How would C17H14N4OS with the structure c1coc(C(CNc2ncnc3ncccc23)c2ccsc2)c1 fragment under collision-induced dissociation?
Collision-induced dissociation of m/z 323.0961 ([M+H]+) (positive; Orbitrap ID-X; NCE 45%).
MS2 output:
x 115.0541 | relInt 35
x 116.0619 | relInt 4
x 131.0478 | relInt 14 | id C7H5N3+
x 132.0557 | relInt 2 | id C7H6N3+
x 134.0183 | relInt 7 | id C8H6S+
x 135.0261 | relInt 8 | id C8H7S+
x 147.0664 | relInt 29 | id C7H7N4+
x 149.0418 | relInt 23 | id C9H9S+
x 159.0262 | relInt 6 | id C10H7S+
x 159.0664 | relInt 100 | id C8H7N4+
x 160.0742 | relInt 54 | id C8H8N4+
x 177.0368 | relInt 17 | id C10H9OS+
x 228.0591 | relInt 7
x 238.0434 | relInt 3 | id C13H8N3S+
x 255.0699 | relInt 7 | id C13H11N4S+
x 323.0961 | relInt 4 | id C17H15N4OS+
